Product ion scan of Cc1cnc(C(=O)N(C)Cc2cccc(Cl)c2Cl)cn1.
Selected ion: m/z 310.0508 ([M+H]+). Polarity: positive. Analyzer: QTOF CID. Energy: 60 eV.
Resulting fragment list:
72.984=7;89.039=50;93.045=3;96.984=5;99.000=22;123.000=92;124.008=39;132.961=16;158.977=100
Ion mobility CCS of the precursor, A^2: 164.3
